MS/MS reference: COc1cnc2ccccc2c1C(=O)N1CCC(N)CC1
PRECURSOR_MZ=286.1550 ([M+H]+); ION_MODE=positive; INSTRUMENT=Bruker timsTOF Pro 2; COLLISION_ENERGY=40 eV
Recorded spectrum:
strong (>30%): 160.076
medium (5-30%): 117.058 145.052 174.091 286.156
weak (<5%): 144.044 172.040
